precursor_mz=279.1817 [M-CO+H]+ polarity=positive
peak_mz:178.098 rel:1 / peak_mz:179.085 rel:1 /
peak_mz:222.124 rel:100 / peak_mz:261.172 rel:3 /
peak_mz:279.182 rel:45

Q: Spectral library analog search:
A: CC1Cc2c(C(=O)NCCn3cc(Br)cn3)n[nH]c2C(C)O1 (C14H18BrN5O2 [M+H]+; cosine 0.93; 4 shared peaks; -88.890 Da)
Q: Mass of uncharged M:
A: 306.1692
Q: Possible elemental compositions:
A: C15H22N4O3 (+0.5 ppm), C13H21F3N4O (+8.5 ppm), C11H18N10O (+9.3 ppm); 16 CHNOPSFCl formulas within 10 ppm
Q: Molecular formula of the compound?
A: C15H22N4O3
Q: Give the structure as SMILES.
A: CC1Cc2c(C(=O)N3CCNC(=O)C3(C)C)n[nH]c2C(C)O1
Q: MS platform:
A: Bruker timsTOF Pro 2
Q: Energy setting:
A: 20 eV
Q: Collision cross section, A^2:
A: 171.8
